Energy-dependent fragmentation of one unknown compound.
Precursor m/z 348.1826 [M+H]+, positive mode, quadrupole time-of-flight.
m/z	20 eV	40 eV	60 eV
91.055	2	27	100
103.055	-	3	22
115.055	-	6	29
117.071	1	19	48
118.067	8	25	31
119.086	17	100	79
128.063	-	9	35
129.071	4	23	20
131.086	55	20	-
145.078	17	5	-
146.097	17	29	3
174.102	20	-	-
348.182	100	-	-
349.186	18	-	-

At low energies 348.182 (C20H22N5O+) dominates the spectrum; 91.055 (C7H7+) does so at high energies.
Fragments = 146.097 C10H12N+; 131.086 C10H11+; 129.071 C10H9+; 128.063 C10H8+; 119.086 C9H11+; 117.071 C9H9+; 115.055 C9H7+; 103.055 C8H7+
Formula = C20H21N5O
Smiles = c1cccc(C2CC2NC(=O)Cn2nnc(-c3ccc(C)cc3)n2)c1C
